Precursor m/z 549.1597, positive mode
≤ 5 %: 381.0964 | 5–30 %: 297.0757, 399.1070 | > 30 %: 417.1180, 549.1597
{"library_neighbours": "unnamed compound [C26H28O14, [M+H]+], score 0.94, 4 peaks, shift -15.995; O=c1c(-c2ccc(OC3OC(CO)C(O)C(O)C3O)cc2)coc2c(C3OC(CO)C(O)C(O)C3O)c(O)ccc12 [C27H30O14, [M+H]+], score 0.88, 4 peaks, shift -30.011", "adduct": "[M+H]+", "formula": "C26H28O13", "precursor_ion": "C26H29O13+", "fragments": "417.1180 C21H21O9+; 399.1070 C21H19O8+; 381.0964 C21H17O7+; 297.0757 C17H13O5+", "neutral_losses": "C5H8O4 (an anhydropentose) to 417.1180", "np_class": "Shikimates and Phenylpropanoids > Isoflavonoids > Isoflavones", "smiles": "O=c1c(-c2ccc(O)cc2)coc2c(C3OC(COC4OCC(O)C(O)C4O)C(O)C(O)C3O)c(O)ccc12", "name": "Puerarin 6''-O-xyloside", "main_family": "Fabaceae", "instrument": "Orbitrap ID-X", "collision_energy": "NCE 20%"}
